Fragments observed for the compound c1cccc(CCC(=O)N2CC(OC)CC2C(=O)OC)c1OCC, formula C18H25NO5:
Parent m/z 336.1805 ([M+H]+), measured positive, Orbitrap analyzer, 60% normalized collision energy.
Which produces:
  160.0966	14 C7H14NO3+
  149.0594	51 C9H9O2+
  135.0801	18 C9H11O+
  128.0702	6 C6H10NO2+
  121.0644	22 C8H9O+
  109.0644	3 C7H9O+
  107.0852	5 C8H11+
  107.0488	56 C7H7O+
  100.0753	100 C5H10NO+
  93.0695	2 C7H9+
  91.0538	10 C7H7+
  68.0491	84 C4H6N+
